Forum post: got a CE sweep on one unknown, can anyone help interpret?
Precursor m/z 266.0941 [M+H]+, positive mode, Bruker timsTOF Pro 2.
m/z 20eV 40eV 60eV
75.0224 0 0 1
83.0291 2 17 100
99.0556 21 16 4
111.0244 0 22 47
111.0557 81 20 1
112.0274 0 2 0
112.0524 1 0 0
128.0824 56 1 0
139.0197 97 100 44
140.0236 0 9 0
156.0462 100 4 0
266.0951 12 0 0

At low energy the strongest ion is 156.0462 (C7H7FNO2+), but at high energy 83.0291 (C5H4F+) outgrows it.
1. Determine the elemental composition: C12H12FN3O3
2. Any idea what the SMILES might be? Cc1noc(CCNC(=O)c2cc(F)ccc2O)n1
3. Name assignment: 5-fluoro-2-hydroxy-N-[2-(3-methyl-1,2,4-oxadiazol-5-yl)ethyl]benzamide
